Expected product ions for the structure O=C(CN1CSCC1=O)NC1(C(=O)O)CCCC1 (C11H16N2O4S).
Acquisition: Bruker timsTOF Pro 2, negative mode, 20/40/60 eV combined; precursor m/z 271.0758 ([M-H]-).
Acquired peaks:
small (<5%): 116.017 [C4H6NOS-],166.074 [C8H10N2O2-] | medium (5-30%): 102.002 [C3H4NOS-],141.038,158.065,197.093 [C9H13N2O3-] | large (>30%): 128.072 [C6H10NO2-],271.076 [C11H15N2O4S-]
